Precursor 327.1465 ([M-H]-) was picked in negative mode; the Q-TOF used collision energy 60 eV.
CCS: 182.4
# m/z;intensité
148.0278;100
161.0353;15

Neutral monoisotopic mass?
328.1535
Formulas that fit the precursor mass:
C17H20N4O3 (+0.7 ppm), C10H26ClN6O2P (-1.7 ppm), C12H21ClN8O (+3.3 ppm), C14H24N4O3S (-9.6 ppm); 45 CHNOPSFCl formulas within 10 ppm
Identify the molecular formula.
C17H20N4O3
Double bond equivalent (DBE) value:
10
What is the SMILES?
Cn1nccc1C1OCCCC1CNc1ccc2oc(=O)[nH]c2c1
